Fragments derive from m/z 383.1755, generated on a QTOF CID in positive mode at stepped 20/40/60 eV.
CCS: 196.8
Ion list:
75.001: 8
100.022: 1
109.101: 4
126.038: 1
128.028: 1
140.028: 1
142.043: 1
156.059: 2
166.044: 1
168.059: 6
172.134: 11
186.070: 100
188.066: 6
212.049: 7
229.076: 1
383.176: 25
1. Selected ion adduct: [M+H]+
2. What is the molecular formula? C17H26N4O4S
3. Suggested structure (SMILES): CC(NC(=O)Nc1nnc(C2CCOCC2)s1)C1CC(C(=O)O)C1(C)C
